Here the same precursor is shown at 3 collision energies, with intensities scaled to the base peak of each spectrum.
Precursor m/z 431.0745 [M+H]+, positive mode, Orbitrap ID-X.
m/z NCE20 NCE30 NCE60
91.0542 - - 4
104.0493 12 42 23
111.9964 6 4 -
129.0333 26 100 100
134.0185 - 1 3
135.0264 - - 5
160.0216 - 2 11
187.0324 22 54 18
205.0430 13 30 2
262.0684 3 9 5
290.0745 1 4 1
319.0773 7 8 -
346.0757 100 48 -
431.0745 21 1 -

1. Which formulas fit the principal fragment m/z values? 346.0757 C18H12N5OS+, 160.0216 C9H6NS+
2. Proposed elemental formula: C21H14N6OS2
3. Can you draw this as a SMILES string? O=c1c(N=Nc2nccs2)c(-c2ccccc2)[nH]n1-c1nc(-c2ccccc2)cs1
4. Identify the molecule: BTSA1
